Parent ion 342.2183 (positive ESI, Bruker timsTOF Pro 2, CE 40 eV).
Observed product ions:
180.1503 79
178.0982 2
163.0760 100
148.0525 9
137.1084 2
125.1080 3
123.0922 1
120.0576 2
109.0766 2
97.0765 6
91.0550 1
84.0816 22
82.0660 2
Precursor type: [M+H]+. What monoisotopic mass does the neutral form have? 341.2103. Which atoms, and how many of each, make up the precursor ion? C20H28N3O2+. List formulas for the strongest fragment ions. 180.1503 C10H18N3+, 163.0760 C10H11O2+, 97.0765 C5H9N2+, 84.0816 C5H10N+. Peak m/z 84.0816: C5H10N+. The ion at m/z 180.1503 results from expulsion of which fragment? C10H10O2. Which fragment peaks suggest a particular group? 84.0816 = tetrahydropyridinium (piperidine type). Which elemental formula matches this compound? C20H27N3O2. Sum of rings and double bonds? 9. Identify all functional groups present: amide; phenol; benzene ring; piperidine; pyrazole. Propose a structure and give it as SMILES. CCn1cc(C2CCN(C(=O)c3ccc(C(C)C)cc3O)CC2)cn1. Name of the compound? 2-[4-(1-ethyl-1H-pyrazol-4-yl)piperidine-1-carbonyl]-5-(propan-2-yl)phenol.
